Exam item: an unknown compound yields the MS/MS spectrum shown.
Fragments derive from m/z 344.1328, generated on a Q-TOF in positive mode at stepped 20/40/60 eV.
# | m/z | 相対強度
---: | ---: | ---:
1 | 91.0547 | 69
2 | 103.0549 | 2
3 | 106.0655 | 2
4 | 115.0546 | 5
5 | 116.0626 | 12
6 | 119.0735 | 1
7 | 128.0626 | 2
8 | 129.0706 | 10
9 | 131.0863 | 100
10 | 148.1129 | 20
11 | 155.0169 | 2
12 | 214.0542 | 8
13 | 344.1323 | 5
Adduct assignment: [M+H]+. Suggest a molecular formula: C19H21NO3S. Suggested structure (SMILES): Cc1cccc(S(=O)(=O)CC(=O)NC(c2ccccc2)C2CC2)c1.
